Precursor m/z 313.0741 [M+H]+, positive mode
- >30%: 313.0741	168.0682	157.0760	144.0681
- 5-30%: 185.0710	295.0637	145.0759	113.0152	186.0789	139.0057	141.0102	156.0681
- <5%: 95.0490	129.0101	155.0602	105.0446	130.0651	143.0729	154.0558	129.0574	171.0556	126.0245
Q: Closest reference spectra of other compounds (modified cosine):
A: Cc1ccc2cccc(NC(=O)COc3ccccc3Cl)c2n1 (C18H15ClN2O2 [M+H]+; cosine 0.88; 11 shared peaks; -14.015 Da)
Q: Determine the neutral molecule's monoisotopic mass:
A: 312.0666
Q: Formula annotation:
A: C17H13ClN2O2
Q: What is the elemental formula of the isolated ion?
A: C17H14ClN2O2+
Q: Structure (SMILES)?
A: c1ccc(NC(=O)COc2ccc(Cl)cc2)c2ncccc12
Q: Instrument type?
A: Orbitrap ID-X
Q: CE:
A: stepped or merged NCE 20/30/60
